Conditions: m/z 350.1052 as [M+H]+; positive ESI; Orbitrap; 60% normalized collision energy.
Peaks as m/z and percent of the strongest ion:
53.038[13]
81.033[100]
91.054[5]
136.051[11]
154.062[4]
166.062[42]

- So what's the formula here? C17H19NO5S
- What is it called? 3-(2-furylmethyl)-2-(3,4,5-trimethoxyphenyl)thiazolidin-4-one
- Annotation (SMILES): COc1cc(C2SCC(=O)N2Cc2ccco2)cc(OC)c1OC
